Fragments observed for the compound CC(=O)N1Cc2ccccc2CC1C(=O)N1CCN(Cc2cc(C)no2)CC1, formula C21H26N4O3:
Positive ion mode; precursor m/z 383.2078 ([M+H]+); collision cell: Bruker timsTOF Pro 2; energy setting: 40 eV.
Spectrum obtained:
```text
130.0650 | 4
132.0812 | 100
174.0916 | 25
202.0865 | 2
```
